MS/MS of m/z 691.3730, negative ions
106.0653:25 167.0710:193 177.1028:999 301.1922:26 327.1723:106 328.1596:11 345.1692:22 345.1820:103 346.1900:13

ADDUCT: [2M-H]-
NEUTRAL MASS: 346.1893
FORMULA: C19H26N2O4
FRAGMENTS: 345.1820 C19H25N2O4-; 327.1723 C19H23N2O3-; 177.1028 C10H13N2O-; 167.0710 C9H11O3-
SMILES: C(=O)(CC1(C(=O)O)CCCCC1)Nc1ccc(C(=O)NCC)cc1C
INSTRUMENT: Bruker timsTOF Pro 2
COLLISION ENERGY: 60 eV
CCS: 260.7
